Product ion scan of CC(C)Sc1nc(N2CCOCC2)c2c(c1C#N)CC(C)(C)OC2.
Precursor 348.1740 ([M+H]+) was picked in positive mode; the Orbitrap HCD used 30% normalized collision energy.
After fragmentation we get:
{"m_z": [306.127, 248.085, 348.173, 148.076],
 "relInt": [100, 51, 16, 5],
 "ion": ["C15H20N3O2S+", "C12H14N3OS+", "C18H26N3O2S+", ""]}
